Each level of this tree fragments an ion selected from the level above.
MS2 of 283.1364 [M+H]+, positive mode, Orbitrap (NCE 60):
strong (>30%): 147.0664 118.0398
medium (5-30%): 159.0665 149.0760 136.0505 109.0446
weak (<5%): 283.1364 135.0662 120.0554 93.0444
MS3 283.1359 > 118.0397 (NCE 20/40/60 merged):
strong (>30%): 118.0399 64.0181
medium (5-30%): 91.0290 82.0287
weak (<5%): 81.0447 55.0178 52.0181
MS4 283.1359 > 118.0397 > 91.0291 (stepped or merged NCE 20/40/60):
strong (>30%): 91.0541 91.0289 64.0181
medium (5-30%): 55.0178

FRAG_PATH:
C16H16FN4+ -(C10H12FN)-> C6H4N3+ -(CHN)-> C5H3N2+
1. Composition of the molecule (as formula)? C16H15FN4
2. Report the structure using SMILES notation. Fc1ccccc1C1CCN(c2ncnc3[nH]ccc23)C1
